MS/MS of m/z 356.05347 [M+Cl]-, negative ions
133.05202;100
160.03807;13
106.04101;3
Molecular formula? C14H10F3N5O. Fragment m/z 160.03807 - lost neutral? C7H5ClN4O. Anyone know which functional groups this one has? urea, benzene ring, pyridine, trifluoromethyl. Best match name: 3-{[1,2,4]TRIAZOLO[1,5-A]PYRIDIN-8-YL}-1-[3-(TRIFLUOROMETHYL)PHENYL]UREA. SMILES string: c1cc(NC(=O)Nc2cccc(C(F)(F)F)c2)c2ncnn2c1. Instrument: Orbitrap ID-X. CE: 60% (normalized).
